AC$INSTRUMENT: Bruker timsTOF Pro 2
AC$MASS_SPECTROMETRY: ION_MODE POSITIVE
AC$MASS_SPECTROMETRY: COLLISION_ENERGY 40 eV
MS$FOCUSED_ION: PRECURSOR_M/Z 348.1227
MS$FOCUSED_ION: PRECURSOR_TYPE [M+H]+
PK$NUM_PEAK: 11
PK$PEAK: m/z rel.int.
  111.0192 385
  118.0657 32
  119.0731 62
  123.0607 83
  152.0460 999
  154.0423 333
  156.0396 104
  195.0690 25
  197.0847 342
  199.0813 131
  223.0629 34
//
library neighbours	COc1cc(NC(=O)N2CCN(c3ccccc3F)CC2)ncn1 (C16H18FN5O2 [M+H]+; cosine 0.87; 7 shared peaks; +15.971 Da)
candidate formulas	C16H18ClN5O2 (+1.5 ppm), C15H22ClNO6 (+5.4 ppm), C12H24Cl2FN3O3 (-7.1 ppm), C14H17ClF3N5 (+8.5 ppm); 75 CHNOPSFCl formulas within 10 ppm
formula	C16H18ClN5O2
smiles	c1(N2CCN(C(=O)Nc3cc(OC)ncn3)CC2)ccccc1Cl
